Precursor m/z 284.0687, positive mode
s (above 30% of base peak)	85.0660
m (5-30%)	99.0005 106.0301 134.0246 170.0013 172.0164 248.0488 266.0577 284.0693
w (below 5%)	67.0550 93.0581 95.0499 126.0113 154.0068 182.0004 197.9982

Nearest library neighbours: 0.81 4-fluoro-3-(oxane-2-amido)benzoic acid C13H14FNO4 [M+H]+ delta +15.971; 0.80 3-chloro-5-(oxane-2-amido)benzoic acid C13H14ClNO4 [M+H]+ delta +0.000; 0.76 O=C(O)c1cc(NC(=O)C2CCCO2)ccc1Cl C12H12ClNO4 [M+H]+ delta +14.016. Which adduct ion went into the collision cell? [M+H]+. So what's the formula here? C13H14ClNO4. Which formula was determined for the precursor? C13H15ClNO4+. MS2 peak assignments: 266.0577 C13H13ClNO3+; 248.0488 C13H11ClNO2+; 182.0004 C8H5ClNO2+; 172.0164 C7H7ClNO2+; 170.0013 C7H5ClNO2+; 134.0246 C7H4NO2+; 106.0301 C6H4NO+; 85.0660 C5H9O+. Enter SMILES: c1(C(=O)O)cc(NC(=O)C2CCC(C)O2)ccc1Cl. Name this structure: 2-chloro-5-(5-methyloxolane-2-amido)benzoic acid. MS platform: Bruker timsTOF Pro 2. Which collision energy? 20/40/60 eV combined. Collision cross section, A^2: 166.4.
